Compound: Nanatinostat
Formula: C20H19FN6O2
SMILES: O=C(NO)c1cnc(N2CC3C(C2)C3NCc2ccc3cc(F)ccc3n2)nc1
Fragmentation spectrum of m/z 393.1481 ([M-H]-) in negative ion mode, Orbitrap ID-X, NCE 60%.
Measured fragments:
#m/z	Abund	assignment
57.9930	100	CNO2-
121.0514	12	C5H5N4-
41.9981	9	CNO-
165.0420	4	C6H5N4O2-
